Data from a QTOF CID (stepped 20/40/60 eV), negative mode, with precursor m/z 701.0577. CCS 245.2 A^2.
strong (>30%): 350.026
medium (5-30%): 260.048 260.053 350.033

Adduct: [2M-H]-
Formula: C16H14ClNO4S
Fragments: 350.026 C16H13ClNO4S-
Smiles: O=C(O)C1CN(C(=O)c2ccc(-c3cccc(Cl)c3)s2)CCO1
